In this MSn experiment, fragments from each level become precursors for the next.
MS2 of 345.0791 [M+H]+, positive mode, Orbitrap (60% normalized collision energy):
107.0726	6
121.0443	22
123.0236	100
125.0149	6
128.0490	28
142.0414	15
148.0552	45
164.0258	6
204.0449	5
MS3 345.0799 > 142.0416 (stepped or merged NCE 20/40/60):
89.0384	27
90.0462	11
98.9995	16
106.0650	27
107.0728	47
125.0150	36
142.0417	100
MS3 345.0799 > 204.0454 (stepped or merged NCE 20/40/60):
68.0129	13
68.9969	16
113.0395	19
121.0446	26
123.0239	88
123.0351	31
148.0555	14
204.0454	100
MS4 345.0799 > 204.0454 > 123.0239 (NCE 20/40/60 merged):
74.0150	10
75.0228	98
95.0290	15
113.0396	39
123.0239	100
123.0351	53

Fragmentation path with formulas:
C18H15ClFN2O2+ -(C11H6FNO2)-> C7H9ClN+
C18H15ClFN2O2+ -(C7H8ClN)-> C11H7FNO2+
Question: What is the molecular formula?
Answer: C18H14ClFN2O2
Question: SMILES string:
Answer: Cc1c(Cl)cccc1NC(=O)Cc1cc(-c2ccc(F)cc2)on1
